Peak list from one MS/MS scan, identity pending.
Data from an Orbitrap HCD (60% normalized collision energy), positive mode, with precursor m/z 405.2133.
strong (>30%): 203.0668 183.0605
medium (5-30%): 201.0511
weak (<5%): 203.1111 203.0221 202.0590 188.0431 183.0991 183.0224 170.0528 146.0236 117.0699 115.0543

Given [M+H]+, one obtains M = 405.2133 - 1.0073 = 404.2060 Da.
Accurate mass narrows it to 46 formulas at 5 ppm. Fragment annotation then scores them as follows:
C20H28N4O5 +0.1 ppm, 53%
C19H34FN2O2PS -0.6 ppm, 52%
C26H26F2N2 -0.9 ppm, 97%
C23H27F3N2O -3.8 ppm, 97%
Candidate C26H26F2N2 preferred (-0.9 ppm, RDBE 14); candidates such as C23H27F3N2O achieve the same coverage only with more heteroatom kinds.
Interpretation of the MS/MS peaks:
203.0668 C13H9F2+, loss of C13H18N2
202.0590 C13H8F2+, loss of C13H19N2
201.0511 C13H7F2+, loss of C13H20N2
183.0605 C13H8F+, loss of C13H19FN2
Parts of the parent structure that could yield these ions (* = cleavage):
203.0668 *C(c1ccc(F)cc1)c1ccc(F)cc1
202.0590 *C(c1ccc(F)cc1)c1ccc(F)cc1
201.0511 *C(c1ccc(F)cc1)c1ccc(F)cc1
The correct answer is flunarizine, C26H26F2N2, SMILES Fc1ccc(C(c2ccc(F)cc2)N2CCN(CC=Cc3ccccc3)CC2)cc1.
